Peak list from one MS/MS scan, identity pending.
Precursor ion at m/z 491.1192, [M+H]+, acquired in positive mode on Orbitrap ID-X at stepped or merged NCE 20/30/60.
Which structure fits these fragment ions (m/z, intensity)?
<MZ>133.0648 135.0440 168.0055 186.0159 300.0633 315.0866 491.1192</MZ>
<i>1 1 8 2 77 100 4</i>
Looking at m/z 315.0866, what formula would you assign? C17H15O6+. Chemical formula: C23H22O12. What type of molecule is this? Flavonoids / Flavonoid glycosides. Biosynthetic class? Shikimates and Phenylpropanoids / Flavonoids. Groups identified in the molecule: carboxylic acid; phenol; alcohol; methoxy; glycoside; benzene ring. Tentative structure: COc1ccc(-c2cc(=O)c3c(O)c(OC)c(OC4OC(C(=O)O)C(O)C(O)C4O)cc3o2)cc1. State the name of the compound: Comanthoside B.
